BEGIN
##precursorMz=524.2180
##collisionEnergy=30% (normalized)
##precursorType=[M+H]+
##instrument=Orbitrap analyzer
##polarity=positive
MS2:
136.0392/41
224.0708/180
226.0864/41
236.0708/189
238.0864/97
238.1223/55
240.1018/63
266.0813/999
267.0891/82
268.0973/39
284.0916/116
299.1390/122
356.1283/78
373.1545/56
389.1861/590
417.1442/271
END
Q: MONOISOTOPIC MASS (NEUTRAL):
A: 523.2107
Q: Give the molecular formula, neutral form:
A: C31H29N3O5
Q: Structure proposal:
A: COc1ccc(C2Nc3cccc(O)c3C(=O)N2Cc2ccccc2)cc1COc1ccc(NC(C)=O)cc1
